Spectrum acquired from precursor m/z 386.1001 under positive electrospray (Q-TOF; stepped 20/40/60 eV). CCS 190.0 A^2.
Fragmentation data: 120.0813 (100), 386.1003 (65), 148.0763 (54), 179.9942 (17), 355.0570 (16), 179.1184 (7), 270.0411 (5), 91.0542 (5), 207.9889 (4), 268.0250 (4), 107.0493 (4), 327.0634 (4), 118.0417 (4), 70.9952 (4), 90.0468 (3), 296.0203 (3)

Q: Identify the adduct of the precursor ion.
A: [M+H]+
Q: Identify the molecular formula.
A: C19H19N3O2S2
Q: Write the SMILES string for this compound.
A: CNC(=O)c1ccc(CN(C)C(=O)Cc2csc(-c3ccsc3)n2)cc1
